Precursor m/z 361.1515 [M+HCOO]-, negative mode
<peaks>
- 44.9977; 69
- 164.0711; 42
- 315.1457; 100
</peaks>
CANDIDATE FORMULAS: C12H25FO8 (-0.2 ppm), C16H20N4O3 (-0.8 ppm), C9H26ClN6O2P (-3.3 ppm); 20 CHNOPSFCl formulas within 5 ppm
FORMULA: C16H20N4O3
GROUPS: urea, benzene ring, pyrazole
SMILES: CCc1nn(C)cc1NC(=O)Nc1ccc2c(c1)OC(C)(C)O2
INSTRUMENT: Orbitrap ID-X
COLLISION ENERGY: 15% (normalized)
